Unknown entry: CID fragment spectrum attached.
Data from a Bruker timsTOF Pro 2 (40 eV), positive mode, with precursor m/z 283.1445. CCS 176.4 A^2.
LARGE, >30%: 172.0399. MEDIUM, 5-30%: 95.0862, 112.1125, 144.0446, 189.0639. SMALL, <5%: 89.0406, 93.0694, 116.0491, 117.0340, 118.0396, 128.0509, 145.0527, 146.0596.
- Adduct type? [M+H-H2O]+
- Neutral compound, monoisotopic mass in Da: 300.1474
- Ion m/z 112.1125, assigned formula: C7H14N+
- Neutral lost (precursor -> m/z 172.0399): C7H13N
- Anyone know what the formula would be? C17H20N2O3
- How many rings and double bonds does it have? 9
- SMILES: CNC(=O)C1(C(=O)NC(C)c2cc3ccccc3o2)CCC1
